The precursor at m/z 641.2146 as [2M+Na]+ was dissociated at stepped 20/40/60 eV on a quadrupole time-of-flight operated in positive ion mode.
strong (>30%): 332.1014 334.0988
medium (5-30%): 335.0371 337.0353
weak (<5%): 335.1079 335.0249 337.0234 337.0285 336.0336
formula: C16H20ClNO3
precursor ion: C32H40Cl2N2NaO6+
fragments: 332.1014 C16H20ClNNaO3+
rdbe: 7
